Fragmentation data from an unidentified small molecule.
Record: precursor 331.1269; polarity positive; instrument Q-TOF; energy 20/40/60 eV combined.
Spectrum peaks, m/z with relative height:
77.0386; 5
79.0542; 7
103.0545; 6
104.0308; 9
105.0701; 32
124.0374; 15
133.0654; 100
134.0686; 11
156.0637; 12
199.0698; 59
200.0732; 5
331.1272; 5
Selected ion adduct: [M+H]+
Monoisotopic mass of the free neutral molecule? 330.1191
Formula, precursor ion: C15H18F3N2O3+
Exercise: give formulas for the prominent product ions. 199.0698 C6H10F3N2O2+, 156.0637 C5H9F3NO+, 124.0374 C4H5F3N+, 105.0701 C8H9+, 104.0308 C4H4F2N+, 103.0545 C8H7+, 79.0542 C6H7+, 77.0386 C6H5+
Which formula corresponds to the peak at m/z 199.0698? C6H10F3N2O2+
Proposed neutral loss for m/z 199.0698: C9H8O
Diagnostic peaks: 77.0386 = phenyl
Neutral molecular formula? C15H17F3N2O3
Degrees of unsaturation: 7
Detected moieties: phenol; methoxy; urea; benzene ring; trifluoromethyl
Inferred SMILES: COC1(C(F)(F)F)CN(C(=O)NC2CCc3c(O)cccc32)C1
